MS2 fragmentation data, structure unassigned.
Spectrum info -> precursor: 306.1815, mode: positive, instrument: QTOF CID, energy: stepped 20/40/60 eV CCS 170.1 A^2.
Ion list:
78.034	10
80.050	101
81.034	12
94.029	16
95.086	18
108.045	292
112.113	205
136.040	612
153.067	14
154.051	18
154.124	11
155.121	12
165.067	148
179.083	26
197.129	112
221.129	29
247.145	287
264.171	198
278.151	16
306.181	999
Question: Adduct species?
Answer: [M+H]+
Question: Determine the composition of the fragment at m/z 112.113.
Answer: C7H14N+
Question: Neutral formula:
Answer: C16H23N3O3
Question: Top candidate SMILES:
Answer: c1(C(=O)N2CCC(C(C)NC(C)=O)CC2)ncoc1C1CC1
